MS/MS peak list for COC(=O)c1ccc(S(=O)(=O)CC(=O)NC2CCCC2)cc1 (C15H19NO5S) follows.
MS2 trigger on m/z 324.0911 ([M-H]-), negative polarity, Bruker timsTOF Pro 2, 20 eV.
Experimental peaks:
134.037 0.100 C8H6O2-
149.061 0.395
218.119 1.000
260.130 0.048
324.091 0.313 C15H18NO5S-
CCS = 181.4
